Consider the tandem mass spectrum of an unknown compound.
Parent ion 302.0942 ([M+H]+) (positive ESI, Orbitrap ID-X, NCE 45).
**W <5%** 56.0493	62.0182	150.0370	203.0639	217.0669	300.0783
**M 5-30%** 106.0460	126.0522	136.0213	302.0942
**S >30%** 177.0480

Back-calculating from [M+H]+, 302.0942 - 1.0073 yields a neutral mass of 301.0869 Da.
Filtering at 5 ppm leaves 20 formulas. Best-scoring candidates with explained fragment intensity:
C8H12FN9OS -0.1 ppm, 94%
C13H14F3N3S +2.9 ppm, 100%
C11H11N9S +3.7 ppm, 94%
C12H16ClF4NO +4.2 ppm, 91%
C11H16F4NO2P +4.8 ppm, 91%
The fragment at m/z 106.0460 argues against C11H11N9S, since only C13H14F3N3S gives a fit, namely C4H6F2N+.
Given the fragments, C13H14F3N3S is the most plausible formula (+2.9 ppm; RDBE 7).
Fragment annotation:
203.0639 C11H11N2S+, loss of C2H4F3N
177.0480 C9H9N2S+, loss of C4H6F3N
136.0213 C7H6NS+, loss of C6H9F3N2
126.0522 C4H7F3N+, loss of C9H8N2S
106.0460 C4H6F2N+, loss of C9H9FN2S
Best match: FC(F)(F)CN1CCN(c2nsc3ccccc23)CC1 [C13H14F3N3S]
